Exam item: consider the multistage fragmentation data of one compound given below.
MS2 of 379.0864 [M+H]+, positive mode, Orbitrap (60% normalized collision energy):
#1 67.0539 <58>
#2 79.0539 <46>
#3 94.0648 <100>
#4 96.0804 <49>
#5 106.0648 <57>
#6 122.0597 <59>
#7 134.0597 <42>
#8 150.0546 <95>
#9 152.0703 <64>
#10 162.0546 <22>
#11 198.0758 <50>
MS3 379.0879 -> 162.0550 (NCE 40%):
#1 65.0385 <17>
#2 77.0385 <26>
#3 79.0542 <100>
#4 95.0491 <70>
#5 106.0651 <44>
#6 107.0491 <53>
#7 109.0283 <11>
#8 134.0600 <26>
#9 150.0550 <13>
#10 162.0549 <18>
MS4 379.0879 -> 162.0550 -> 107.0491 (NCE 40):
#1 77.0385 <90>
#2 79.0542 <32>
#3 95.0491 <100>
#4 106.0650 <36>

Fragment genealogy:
C18H20ClN2O3S+ -(C9H12ClNOS)-> C9H8NO2+ -(C2HNO)-> C7H7O+
1. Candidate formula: C18H19ClN2O3S
2. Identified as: 7-chloro-5-[2-(oxan-4-yl)-1,3-oxazole-4-carbonyl]-2,3,4,5-tetrahydro-1,5-benzothiazepine
3. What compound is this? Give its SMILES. c12cc(Cl)ccc1SCCCN2C(=O)c1coc(C2CCOCC2)n1
